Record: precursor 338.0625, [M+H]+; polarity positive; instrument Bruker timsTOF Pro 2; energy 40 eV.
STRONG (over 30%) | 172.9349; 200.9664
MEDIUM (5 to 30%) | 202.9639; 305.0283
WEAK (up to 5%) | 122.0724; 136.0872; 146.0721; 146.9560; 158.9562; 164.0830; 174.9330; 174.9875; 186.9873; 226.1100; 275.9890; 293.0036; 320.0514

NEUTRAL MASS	337.0538
PRECURSOR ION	C13H17BrN5O+
FRAGMENTS	305.0283 C12H12BrN5+; 200.9664 C6H6BrN2O+; 172.9349 C4H2BrN2O+; 146.0721 C8H8N3+; 136.0872 C7H10N3+
FORMULA	C13H16BrN5O
RDBE	8
GROUPS	amide, aniline nitrogen, pyridine, pyrazole, aryl bromide
SMILES	CCn1cc(Br)c(C(=O)Nc2cccnc2N(C)C)n1
